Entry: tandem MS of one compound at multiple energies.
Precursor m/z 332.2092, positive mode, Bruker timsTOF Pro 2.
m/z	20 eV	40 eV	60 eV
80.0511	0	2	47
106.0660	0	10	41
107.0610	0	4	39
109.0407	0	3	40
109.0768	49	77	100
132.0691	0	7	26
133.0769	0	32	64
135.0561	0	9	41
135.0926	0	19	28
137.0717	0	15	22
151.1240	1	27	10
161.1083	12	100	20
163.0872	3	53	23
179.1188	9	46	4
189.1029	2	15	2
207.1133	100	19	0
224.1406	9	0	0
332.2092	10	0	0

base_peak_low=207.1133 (C11H15N2O2+); base_peak_high=109.0768 (C6H9N2+)
1. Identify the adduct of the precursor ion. [M+H]+
2. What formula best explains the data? C17H25N5O2
3. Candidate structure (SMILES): CCn1cc(C(=O)NC(C)c2ccn(C)n2)c(C2CCOCC2)n1
4. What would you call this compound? 1-ethyl-N-[1-(1-methyl-1H-pyrazol-3-yl)ethyl]-3-(oxan-4-yl)-1H-pyrazole-4-carboxamide
